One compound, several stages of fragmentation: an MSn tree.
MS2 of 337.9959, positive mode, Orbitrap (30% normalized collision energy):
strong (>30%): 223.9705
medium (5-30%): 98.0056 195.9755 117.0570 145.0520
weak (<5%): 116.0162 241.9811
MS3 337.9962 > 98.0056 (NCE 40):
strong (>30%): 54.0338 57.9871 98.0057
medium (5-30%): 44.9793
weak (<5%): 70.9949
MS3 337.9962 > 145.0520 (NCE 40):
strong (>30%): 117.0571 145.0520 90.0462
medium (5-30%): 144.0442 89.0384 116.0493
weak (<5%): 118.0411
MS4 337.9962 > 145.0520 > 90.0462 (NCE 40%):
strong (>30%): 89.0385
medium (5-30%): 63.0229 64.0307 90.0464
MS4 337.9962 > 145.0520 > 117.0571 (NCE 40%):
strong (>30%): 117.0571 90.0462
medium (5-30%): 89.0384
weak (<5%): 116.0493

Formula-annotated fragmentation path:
C13H13BrN3OS+ -(C9H9BrN2O)-> C4H4NS+
C13H13BrN3OS+ -(C4H6BrN2S)-> C9H7NO+ -(C2HNO)-> C7H6+
C13H13BrN3OS+ -(C4H6BrN2S)-> C9H7NO+ -(CO)-> C8H7N+
Which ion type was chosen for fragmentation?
[M+H]+
Formula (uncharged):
C13H12BrN3OS
Connectivity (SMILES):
O=C(NCc1nccs1)c1cc(Br)cnc1C1CC1
